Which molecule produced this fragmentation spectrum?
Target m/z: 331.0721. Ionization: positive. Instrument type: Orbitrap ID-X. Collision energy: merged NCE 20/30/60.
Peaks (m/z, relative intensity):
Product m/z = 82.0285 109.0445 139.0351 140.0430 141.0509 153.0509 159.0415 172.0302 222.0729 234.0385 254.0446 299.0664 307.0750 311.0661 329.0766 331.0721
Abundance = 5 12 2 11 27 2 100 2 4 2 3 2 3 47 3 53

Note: [M+H]+ assumed; M = 331.0721 - 1.0073 = 330.0648 Da.
Accurate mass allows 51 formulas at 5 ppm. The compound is C14H13F3N2O2S (-0.5 ppm, 8 rings plus double bonds).
Working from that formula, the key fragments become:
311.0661 C14H13F2N2O2S+, loss of hydrogen fluoride (FH)
159.0415 C8H6F3+, loss of C6H8N2O2S
141.0509 C8H7F2+, loss of C6H7FN2O2S
140.0430 C8H6F2+, loss of C6H8FN2O2S
109.0445 C7H6F+, loss of C7H8F2N2O2S
Which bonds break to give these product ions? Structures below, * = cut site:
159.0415 *Cc1cccc(C(F)(F)F)c1
The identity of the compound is Cn1c(SCc2cccc(C(F)(F)F)c2)cc(=O)n(C)c1=O, formula C14H13F3N2O2S.
